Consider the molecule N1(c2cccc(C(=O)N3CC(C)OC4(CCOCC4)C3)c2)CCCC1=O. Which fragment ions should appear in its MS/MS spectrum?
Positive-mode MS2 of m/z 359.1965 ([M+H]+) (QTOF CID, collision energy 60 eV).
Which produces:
188.072 (26%) = C11H10NO2+; 160.076 (100%) = C10H10NO+; 132.082 (11%) = C9H10N+; 132.045 (20%) = C8H6NO+; 131.073 (2%) = C9H9N+; 130.066 (3%) = C9H8N+; 118.029 (3%) = C7H4NO+; 115.055 (11%) = C9H7+; 105.071 (2%) = C8H9+; 104.050 (13%) = C7H6N+; 91.055 (3%) = C7H7+
